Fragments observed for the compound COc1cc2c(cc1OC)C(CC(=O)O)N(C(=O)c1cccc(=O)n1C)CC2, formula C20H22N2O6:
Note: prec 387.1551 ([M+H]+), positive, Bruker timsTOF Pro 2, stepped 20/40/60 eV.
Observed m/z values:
tall: 387.157 [C20H23N2O6+]. medium: 108.045 [C6H6NO+] 327.136 [C18H19N2O4+] 165.067 [C8H9N2O2+] 136.040 [C7H6NO2+] 192.103 [C11H14NO2+] 343.166 [C19H23N2O4+].
CCS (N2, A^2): 193.3
